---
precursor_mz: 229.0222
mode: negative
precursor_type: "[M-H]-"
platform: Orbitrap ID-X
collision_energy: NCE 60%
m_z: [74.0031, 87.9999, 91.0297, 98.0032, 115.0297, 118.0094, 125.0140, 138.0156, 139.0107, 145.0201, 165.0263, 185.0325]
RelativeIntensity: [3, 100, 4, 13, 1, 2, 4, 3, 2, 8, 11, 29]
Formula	C9H5F3N2O2
Groups	carboxylic acid, pyridine, imidazole, trifluoromethyl
Smiles	O=C(O)c1ccc2nc(C(F)(F)F)cn2c1
Name	2-(trifluoromethyl)imidazo[1,2-a]pyridine-6-carboxylic acid
